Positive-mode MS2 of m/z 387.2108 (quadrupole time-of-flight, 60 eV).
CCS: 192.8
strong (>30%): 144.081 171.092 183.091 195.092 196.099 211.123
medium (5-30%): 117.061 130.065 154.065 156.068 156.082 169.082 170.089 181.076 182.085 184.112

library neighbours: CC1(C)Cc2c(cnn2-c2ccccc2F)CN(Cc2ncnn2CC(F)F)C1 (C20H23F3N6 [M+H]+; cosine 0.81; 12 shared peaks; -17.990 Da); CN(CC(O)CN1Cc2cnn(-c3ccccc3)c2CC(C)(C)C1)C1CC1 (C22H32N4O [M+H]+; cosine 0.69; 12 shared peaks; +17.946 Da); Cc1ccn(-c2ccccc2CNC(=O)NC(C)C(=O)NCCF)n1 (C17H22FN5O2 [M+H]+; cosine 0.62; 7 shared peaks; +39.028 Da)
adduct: [M+H]+
formula: C20H24F2N6
smiles: CC1(C)Cc2c(cnn2-c2ccccc2)CN(Cc2ncnn2CC(F)F)C1
